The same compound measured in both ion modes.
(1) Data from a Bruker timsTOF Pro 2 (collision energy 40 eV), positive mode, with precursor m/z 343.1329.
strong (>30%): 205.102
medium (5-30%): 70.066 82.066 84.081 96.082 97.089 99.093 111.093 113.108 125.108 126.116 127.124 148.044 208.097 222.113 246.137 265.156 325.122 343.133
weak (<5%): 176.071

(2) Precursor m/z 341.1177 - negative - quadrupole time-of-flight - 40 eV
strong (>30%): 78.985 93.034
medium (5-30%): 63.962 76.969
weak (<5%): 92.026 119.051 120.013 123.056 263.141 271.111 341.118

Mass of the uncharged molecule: 342.1256 from 343.1329 as [M+H]+, 342.1250 from 341.1177 as [M-H]-.
- Proposed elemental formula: C15H22N2O5S
- Assign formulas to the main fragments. from the [M-H]- precursor, 263.141 C14H19N2O3-, 93.034 C6H5O-, 78.985 CH3O2S-, 76.969 CHO2S-, 63.962 O2S-
- Which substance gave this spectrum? 3-[2-(4-methanesulfonyl-1,4-diazepan-1-yl)ethoxy]benzoic acid
- Tentative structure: CS(=O)(=O)N1CCCN(CCOc2cccc(C(=O)O)c2)CC1
